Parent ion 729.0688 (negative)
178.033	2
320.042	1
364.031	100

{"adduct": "[2M-H]-", "formula": "C16H15NO5S2", "groups": "carboxylic acid; amide; sulfone; benzene ring; pyrrolidine; thiophene", "smiles": "O=C(O)C1CCCN1C(=O)c1ccc(S(=O)(=O)c2ccccc2)s1", "instrument": "Bruker timsTOF Pro 2", "collision_energy": "20 eV", "ccs": "239.0"}
